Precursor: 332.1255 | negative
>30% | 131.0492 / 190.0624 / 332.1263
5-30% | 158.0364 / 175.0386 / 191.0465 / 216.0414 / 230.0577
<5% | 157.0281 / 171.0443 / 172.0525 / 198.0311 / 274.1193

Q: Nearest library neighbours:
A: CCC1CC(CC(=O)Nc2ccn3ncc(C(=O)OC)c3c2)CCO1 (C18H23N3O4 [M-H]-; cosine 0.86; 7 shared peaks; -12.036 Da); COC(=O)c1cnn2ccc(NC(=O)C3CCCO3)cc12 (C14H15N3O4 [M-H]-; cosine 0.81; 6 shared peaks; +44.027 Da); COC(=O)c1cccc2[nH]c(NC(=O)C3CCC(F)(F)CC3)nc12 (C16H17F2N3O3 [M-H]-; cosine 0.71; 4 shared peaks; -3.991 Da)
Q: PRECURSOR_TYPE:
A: [M-H]-
Q: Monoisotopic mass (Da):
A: 333.1325
Q: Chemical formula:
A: C16H19N3O5
Q: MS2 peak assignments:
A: 230.0577 C11H8N3O3-, 216.0414 C10H6N3O3-, 190.0624 C9H8N3O2-, 172.0525 C9H6N3O-, 158.0364 C8H4N3O-
Q: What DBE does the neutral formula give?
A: 9
Q: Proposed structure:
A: c12cc(NC(=O)COCC3CCCO3)ccn1ncc2C(=O)OC
Q: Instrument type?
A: Bruker timsTOF Pro 2
Q: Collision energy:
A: 40 eV
Q: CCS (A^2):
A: 182.4
